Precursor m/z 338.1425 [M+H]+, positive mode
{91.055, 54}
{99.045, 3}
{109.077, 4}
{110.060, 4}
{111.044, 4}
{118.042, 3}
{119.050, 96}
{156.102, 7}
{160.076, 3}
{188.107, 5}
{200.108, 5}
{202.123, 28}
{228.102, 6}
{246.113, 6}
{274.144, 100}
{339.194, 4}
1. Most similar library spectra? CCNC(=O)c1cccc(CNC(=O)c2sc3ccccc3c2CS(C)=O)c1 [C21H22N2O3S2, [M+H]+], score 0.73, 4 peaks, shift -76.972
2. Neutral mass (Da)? 337.1348
3. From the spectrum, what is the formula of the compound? C17H23NO4S
4. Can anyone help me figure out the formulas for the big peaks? 274.144 C16H20NO3+, 246.113 C14H16NO3+, 228.102 C14H14NO2+, 202.123 C13H16NO+, 200.108 C13H14NO+, 156.102 C8H14NO2+, 119.050 C8H7O+, 91.055 C7H7+
5. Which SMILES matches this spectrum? CCOC(=O)C1(S(C)=O)CCN(C(=O)c2ccccc2C)CC1
6. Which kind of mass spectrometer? Bruker timsTOF Pro 2
7. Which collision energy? 20/40/60 eV combined
8. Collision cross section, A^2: 251.9
